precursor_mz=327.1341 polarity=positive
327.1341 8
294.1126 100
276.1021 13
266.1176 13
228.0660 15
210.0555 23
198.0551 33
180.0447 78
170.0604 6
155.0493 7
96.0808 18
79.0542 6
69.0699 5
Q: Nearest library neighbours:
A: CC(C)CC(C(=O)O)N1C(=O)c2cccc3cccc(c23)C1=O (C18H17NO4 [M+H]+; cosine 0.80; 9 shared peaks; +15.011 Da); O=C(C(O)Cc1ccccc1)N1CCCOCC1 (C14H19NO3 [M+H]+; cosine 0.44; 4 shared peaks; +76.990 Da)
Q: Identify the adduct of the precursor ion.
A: [M+H]+
Q: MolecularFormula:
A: C18H18N2O4
Q: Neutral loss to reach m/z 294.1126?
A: H3NO
Q: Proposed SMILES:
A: O=C(CCCCCN1C(=O)c2cccc3cccc(c23)C1=O)NO
Q: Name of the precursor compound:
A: scriptaid
Q: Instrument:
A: Orbitrap ID-X
Q: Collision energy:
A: NCE 15/20/60 merged
